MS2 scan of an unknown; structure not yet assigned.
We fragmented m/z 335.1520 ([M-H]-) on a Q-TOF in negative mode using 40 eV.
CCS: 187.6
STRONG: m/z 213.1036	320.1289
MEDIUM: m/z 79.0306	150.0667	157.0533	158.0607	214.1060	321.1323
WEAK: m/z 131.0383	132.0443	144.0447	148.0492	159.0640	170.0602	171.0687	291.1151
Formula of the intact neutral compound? C19H20N4O2. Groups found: amide; methoxy; benzene ring; indole; piperidine. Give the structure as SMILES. COc1ccc2[nH]cc(C3CCN(C(=O)c4ccnnc4)CC3)c2c1.
